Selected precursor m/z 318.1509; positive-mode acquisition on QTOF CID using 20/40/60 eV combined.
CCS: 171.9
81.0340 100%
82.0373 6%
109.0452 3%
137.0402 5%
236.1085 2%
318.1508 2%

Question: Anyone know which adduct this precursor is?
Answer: [M+H]+
Question: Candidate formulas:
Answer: C18H20FNO3 (+2.8 ppm), C12H22F3NO5 (-4.4 ppm), C12H21FN5O2P (+6.1 ppm), C21H19NO2 (+6.4 ppm); 37 CHNOPSFCl formulas within 10 ppm
Question: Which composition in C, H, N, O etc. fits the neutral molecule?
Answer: C18H20FNO3
Question: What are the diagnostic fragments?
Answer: 109.0452 = fluorobenzyl
Question: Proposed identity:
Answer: 3-fluoro-N-[(furan-2-yl)methyl]-4-methyl-N-[(oxolan-2-yl)methyl]benzamide
Question: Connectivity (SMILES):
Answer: Cc1ccc(C(=O)N(Cc2ccco2)CC2CCCO2)cc1F
